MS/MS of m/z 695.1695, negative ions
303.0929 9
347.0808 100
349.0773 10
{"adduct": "[2M-H]-", "neutral_mass": "348.0877", "formula": "C17H17ClN2O4", "precursor_ion": "C34H33Cl2N4O8-", "fragments": "347.0808 C17H16ClN2O4-", "instrument": "Bruker timsTOF Pro 2", "collision_energy": "stepped 20/40/60 eV", "ccs": "272.8"}
